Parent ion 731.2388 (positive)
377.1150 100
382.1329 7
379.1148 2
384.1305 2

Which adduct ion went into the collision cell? [2M+Na]+. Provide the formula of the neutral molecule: C16H22N2O5S. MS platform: Bruker timsTOF Pro 2. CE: 40 eV. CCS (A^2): 256.6.
